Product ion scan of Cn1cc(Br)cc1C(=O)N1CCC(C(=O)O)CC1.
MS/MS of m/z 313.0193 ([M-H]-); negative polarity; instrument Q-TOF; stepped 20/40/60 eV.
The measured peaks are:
313.0189 (999, C12H14BrN2O3-), 269.0295 (151, C11H14BrN2O-), 157.9603 (293, C5H5BrN-), 143.9450 (319, C4H3BrN-), 78.9180 (396, Br-)
